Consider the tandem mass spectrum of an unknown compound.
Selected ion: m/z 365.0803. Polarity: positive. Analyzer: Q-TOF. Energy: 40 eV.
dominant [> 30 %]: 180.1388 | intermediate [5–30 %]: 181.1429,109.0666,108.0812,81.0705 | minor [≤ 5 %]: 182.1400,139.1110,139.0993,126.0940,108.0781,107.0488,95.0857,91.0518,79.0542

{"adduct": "[M+Na]+", "formula": "C16H20Cl2N2O2", "smiles": "CC(C)(COc1ncc(Cl)cc1Cl)NC(=O)C1C2CCCC21", "name": "N-{1-[(3,5-dichloropyridin-2-yl)oxy]-2-methylpropan-2-yl}bicyclo[3.1.0]hexane-6-carboxamide"}
